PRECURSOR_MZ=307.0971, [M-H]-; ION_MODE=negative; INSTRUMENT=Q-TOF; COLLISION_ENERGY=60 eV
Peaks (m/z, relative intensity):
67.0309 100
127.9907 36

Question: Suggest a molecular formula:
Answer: C14H17ClN4O2
Question: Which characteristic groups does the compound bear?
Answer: amide; pyridine; imidazole; aryl chloride
Question: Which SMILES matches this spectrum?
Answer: CCOc1ncc(C(=O)NC(C)Cn2ccnc2)cc1Cl
